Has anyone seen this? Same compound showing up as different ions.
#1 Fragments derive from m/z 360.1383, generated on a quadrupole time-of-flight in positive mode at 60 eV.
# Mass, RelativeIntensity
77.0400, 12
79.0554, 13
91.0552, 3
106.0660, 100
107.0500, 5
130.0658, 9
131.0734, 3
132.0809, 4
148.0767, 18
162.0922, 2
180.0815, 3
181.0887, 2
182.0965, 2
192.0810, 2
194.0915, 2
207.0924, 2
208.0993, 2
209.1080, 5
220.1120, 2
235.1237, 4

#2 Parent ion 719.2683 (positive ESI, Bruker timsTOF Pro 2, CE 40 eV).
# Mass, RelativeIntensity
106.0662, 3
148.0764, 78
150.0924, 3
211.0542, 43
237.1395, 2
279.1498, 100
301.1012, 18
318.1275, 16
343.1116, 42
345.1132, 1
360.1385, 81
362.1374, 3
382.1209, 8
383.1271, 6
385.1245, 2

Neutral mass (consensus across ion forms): 359.1310 from 360.1383 as [M+H]+, 359.1305 from 719.2683 as [2M+H]+
{"formula": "C18H21N3O3S", "fragments": "from the [2M+H]+ precursor, 279.1498 C18H19N2O+; 148.0764 C9H10NO+", "smiles": "CC(=O)Nc1cccc(CN2CCCc3ccc(S(N)(=O)=O)cc32)c1"}
